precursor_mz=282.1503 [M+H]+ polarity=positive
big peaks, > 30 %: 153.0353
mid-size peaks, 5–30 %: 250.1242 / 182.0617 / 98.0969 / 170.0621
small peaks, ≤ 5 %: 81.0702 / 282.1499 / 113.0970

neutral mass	281.1427
candidate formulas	C15H20FNO3 (+1.1 ppm), C13H22F3NS (+1.8 ppm), C9H21FN5O2P (+4.7 ppm), C18H19NO2 (+5.1 ppm); 17 CHNOPSFCl formulas within 10 ppm
formula	C15H20FNO3
fragments	250.1242 C14H17FNO2+, 182.0617 C9H9FNO2+, 153.0353 C8H6FO2+
smiles	COCC1(CCNC(=O)c2cc(F)ccc2OC)CC1
instrument	Bruker timsTOF Pro 2
collision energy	20 eV
ccs	162.4
